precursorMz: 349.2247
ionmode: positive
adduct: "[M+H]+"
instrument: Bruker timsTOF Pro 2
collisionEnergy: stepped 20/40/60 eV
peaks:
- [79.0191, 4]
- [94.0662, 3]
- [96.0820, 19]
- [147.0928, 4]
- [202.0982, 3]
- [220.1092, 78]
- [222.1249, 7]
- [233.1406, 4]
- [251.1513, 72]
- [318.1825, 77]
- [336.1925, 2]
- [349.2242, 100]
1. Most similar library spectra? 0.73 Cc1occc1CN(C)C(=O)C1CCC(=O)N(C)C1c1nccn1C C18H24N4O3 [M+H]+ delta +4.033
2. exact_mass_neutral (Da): 348.2161
3. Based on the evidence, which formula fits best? C18H28N4O3
4. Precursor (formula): C18H29N4O3+
5. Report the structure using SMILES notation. CNC(=O)c1cc2n(n1)CC1(CCN(C(=O)CC(C)(C)C)CC1)OC2
